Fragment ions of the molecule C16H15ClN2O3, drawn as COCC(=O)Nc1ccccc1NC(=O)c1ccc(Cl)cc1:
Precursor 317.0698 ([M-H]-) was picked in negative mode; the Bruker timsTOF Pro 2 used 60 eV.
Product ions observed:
111.0003:7[C6H4Cl-] 132.0317:4[C7H4N2O-] 133.0409:100[C7H5N2O-] 191.0614:7[C13H7N2-] 227.0384:24[C13H8ClN2-]
Ion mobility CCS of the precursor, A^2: 172.3
